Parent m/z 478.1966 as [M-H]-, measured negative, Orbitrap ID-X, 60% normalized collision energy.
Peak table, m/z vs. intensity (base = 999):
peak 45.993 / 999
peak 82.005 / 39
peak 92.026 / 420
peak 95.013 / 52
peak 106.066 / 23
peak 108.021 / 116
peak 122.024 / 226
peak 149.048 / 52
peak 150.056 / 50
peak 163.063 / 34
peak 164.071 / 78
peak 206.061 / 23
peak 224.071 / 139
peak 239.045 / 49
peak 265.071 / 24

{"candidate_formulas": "C11H27F6N9O5 (-0.1 ppm), C21H38ClN3O3S2 (-0.9 ppm), C18H32F2N7O2PS (-1.1 ppm), C26H29N3O6 (-3.7 ppm); 113 CHNOPSFCl formulas within 5 ppm", "formula": "C26H29N3O6", "fragments": "224.071 C14H10NO2-, 122.024 C6H4NO2-, 45.993 NO2-", "class": "Pyridines and derivatives / Hydropyridines", "groups": "ester; methoxy; tertiary amine; nitro; benzene ring", "smiles": "COC(=O)C1=C(C)NC(C)=C(C(=O)OCCN(C)Cc2ccccc2)C1c1cccc([N+](=O)[O-])c1", "name": "Nicardipine"}
